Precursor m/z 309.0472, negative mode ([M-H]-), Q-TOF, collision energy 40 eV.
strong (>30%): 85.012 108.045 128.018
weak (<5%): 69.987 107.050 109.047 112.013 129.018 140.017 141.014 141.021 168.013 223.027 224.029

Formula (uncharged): C14H15ClN2O2S
The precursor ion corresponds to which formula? C14H14ClN2O2S-
Peak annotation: 128.018 C5H6NOS-
Present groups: amide; benzene ring; thiazole; aryl chloride
Structure, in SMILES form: Cc1sc(=O)n(CC(=O)NCc2cccc(Cl)c2)c1C
